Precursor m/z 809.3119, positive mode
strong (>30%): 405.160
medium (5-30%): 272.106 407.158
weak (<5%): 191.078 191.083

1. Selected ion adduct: [2M+H]+
2. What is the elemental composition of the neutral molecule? C19H24N4O4S
3. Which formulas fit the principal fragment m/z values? 272.106 C11H18N3O3S+
4. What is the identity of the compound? 2-[(benzylcarbamoyl)amino]-N-({4-[(methylsulfamoyl)methyl]phenyl}methyl)acetamide
5. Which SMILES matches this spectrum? CNS(=O)(=O)Cc1ccc(CNC(=O)CNC(=O)NCc2ccccc2)cc1
6. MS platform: Bruker timsTOF Pro 2
7. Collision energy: 20 eV
8. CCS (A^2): 268.4
